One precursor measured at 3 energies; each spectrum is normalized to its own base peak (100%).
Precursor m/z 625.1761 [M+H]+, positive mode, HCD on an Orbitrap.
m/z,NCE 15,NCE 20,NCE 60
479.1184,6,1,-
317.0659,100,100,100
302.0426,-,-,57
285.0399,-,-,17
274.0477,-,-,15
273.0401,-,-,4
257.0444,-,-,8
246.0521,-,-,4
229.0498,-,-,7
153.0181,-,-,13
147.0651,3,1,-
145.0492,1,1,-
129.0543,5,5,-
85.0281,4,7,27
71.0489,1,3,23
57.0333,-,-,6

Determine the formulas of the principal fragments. 317.0659 C16H13O7+, 302.0426 C15H10O7+, 285.0399 C15H9O6+, 274.0477 C14H10O6+, 153.0181 C7H5O4+, 85.0281 C4H5O2+, 71.0489 C4H7O+. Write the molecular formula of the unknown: C28H32O16. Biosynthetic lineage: Shikimates and Phenylpropanoids / Flavonoids. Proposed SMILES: COc1cc(-c2oc3cc(O)cc(O)c3c(=O)c2OC2OC(COC3OC(C)C(O)C(O)C3O)C(O)C(O)C2O)ccc1O.
